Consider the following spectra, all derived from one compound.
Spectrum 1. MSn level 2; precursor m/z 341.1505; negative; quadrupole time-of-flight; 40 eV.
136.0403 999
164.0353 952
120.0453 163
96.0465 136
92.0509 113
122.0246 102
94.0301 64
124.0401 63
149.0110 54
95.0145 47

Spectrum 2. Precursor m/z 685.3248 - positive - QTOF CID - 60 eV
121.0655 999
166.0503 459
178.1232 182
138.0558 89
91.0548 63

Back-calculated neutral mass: 342.1578 from 341.1505 as [M-H]-, 342.1588 from 685.3248 as [2M+H]+.
FORMULA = C19H22N2O4
FRAGMENTS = from the [M-H]- precursor, 164.0353 C8H6NO3-, 136.0403 C7H6NO2-, 120.0453 C7H6NO-, 96.0465 C5H6NO-, 92.0509 C6H6N-
SMILES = C1CC1N(Cc1ccccc1OC)C(=O)Cn1c(C)cc(O)cc1=O
NAME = N-cyclopropyl-2-(4-hydroxy-6-methyl-2-oxo-1,2-dihydropyridin-1-yl)-N-[(2-methoxyphenyl)methyl]acetamide
